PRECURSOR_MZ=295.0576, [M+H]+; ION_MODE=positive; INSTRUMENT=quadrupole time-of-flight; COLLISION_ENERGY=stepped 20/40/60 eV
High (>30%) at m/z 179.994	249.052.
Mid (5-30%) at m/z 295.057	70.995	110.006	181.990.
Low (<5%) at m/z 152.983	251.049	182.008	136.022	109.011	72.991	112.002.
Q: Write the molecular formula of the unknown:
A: C13H14N2O2S2
Q: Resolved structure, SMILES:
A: O=C(O)C1CCCN1Cc1csc(-c2cccs2)n1
